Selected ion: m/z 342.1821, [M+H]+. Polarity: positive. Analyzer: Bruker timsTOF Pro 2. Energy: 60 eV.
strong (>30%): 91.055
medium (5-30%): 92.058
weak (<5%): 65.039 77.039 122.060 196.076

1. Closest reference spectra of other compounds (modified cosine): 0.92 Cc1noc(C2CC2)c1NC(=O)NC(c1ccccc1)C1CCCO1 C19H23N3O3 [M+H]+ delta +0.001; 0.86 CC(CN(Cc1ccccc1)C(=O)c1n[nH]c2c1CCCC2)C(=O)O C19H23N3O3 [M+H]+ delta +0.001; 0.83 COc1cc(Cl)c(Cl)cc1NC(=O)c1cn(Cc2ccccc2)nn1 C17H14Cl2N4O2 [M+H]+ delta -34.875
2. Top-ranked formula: C19H23N3O3
3. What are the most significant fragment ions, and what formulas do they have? 122.060 C7H8NO+, 91.055 C7H7+
4. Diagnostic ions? 91.055 = benzyl/tropylium
5. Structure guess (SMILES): COc1cccc(CNC(=O)C2CN(Cc3ccccc3)CCO2)n1
